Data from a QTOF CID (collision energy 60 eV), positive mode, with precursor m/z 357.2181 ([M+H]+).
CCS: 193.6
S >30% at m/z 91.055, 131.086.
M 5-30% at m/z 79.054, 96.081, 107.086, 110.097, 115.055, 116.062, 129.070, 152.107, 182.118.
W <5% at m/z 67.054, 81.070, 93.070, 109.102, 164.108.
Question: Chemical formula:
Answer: C21H28N2O3
Question: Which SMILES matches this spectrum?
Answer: NC(=O)C1CCOC1C1CCN(C(=O)Cc2ccc3c(c2)CCC3)CC1
